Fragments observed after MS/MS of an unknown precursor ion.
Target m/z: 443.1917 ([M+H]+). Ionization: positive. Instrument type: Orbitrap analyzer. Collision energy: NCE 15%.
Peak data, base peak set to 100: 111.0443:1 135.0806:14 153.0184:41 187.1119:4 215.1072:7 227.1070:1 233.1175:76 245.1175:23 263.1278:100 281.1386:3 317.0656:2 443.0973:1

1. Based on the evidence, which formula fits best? C21H30O10
2. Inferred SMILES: CC(C=CC1(O)C(C)=CC(=O)CC1(C)COC1OC(CO)C(O)C(O)C1O)=CC(=O)O
